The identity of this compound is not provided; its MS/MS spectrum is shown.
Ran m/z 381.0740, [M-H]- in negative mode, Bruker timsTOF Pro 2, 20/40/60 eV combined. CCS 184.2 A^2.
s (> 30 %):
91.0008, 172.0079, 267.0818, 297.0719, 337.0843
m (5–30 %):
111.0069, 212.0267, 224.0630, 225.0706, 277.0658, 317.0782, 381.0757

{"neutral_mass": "382.0810", "precursor_ion": "C14H16F3N2O5S-", "fragments": "337.0843 C13H16F3N2O3S-; 297.0719 C13H14FN2O3S-; 172.0079 C6H6NO3S-", "neutral_losses": "CO2 (carbon dioxide) to 337.0843", "formula": "C14H17F3N2O5S", "rdbe": "6", "groups": "carboxylic acid; aniline nitrogen; sulfonamide; benzene ring; morpholine; trifluoromethyl", "smiles": "c1(S(N)(=O)=O)ccc(N2CC(C(F)(F)F)OC(C)(C)C2)c(C(=O)O)c1"}
